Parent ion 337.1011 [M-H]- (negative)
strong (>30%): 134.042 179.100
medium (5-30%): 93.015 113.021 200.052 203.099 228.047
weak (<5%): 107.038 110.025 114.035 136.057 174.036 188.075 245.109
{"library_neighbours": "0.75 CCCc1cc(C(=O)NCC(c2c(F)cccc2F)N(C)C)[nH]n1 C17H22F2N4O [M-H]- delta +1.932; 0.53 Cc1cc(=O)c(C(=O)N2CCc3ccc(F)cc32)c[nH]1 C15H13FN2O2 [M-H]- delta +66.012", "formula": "C16H16F2N2O4", "fragments": "228.047 C13H7FNO2-; 134.042 C8H5FN-; 113.021 C6H3F2-; 110.025 C5H4NO2-; 93.015 C6H2F-", "smiles": "CN(C)C(CNC(=O)c1cc(C(=O)O)co1)c1c(F)cccc1F", "instrument": "Bruker timsTOF Pro 2", "collision_energy": "40 eV", "ccs": "185.7"}
